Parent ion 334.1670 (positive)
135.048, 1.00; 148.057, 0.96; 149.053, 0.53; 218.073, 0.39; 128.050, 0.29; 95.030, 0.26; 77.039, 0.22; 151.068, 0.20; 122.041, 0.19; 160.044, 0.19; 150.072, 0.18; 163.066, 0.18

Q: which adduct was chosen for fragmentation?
[M+H]+
Candidate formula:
C16H20FN5O2
Annotate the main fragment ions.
218.073 C11H9FN3O+; 160.044 C9H5FN2+; 95.030 C6H4F+; 77.039 C6H5+
What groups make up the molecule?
amide, urea, benzene ring, pyrazole, aryl fluoride
Structure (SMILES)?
CCCNC(=O)CNC(=O)Nc1cc(C)n(-c2cccc(F)c2)n1
Instrument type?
Bruker timsTOF Pro 2
Energy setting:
60 eV
Collision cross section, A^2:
187.4
